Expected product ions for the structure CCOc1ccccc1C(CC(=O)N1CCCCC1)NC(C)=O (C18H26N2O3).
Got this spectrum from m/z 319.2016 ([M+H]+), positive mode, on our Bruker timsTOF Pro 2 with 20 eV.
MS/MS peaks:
TALL (> 30 %): 112.0763	192.1024
MEDIUM (5–30 %): 84.0815	86.0972	175.0761	234.1131	260.1654	319.2026
Ion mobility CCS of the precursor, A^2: 176.2
